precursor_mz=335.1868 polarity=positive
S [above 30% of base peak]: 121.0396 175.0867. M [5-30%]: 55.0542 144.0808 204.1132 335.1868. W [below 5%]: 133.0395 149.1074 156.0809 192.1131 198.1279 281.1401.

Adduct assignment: [M+H]+. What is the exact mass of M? 334.1794. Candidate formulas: C20H22N4O (+0.5 ppm), C10H20F2N10O (+1.7 ppm), C20H30S2 (+1.9 ppm), C9H25ClF2N8O (-3.8 ppm), C15H22F4N4 (+4.4 ppm); 17 CHNOPSFCl formulas within 5 ppm. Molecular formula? C20H22N4O. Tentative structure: O=C(NCCc1c[nH]c2ccccc12)c1ccc(NCC2CC2)nc1. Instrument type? Orbitrap ID-X. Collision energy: 30% (normalized).
